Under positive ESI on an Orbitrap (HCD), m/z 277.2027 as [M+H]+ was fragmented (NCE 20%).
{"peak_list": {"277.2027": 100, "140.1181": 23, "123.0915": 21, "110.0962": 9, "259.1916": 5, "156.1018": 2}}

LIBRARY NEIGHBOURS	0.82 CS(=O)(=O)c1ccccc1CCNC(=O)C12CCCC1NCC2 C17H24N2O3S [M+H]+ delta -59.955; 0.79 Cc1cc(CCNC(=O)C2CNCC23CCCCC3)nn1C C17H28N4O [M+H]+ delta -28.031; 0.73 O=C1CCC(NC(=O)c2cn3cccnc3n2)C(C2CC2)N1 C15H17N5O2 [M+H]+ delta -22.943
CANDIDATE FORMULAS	C15H24N4O (+1.5 ppm), C12H25FN4O2 (-2.6 ppm), C13H29N2O2P (-4.5 ppm); 4 CHNOPSFCl formulas within 5 ppm
FORMULA	C15H24N4O
SMILES	Cc1cc(CCNC(=O)C23CCCC2NCC3)nn1C
